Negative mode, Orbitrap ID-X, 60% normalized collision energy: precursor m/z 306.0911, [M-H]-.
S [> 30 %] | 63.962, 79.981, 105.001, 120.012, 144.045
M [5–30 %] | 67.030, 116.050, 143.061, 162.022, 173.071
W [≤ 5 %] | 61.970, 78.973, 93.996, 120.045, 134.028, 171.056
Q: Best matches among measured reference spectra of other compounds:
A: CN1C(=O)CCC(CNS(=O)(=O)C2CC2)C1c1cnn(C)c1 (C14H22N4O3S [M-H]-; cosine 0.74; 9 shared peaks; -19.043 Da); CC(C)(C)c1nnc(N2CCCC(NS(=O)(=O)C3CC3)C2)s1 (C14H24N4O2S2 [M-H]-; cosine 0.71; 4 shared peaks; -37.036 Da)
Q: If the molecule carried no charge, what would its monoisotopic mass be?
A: 307.0991
Q: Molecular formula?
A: C14H17N3O3S
Q: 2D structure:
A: O=S(=O)(NCC(O)c1ccc(-n2cccn2)cc1)C1CC1
Q: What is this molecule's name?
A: N-{2-hydroxy-2-[4-(1H-pyrazol-1-yl)phenyl]ethyl}cyclopropanesulfonamide
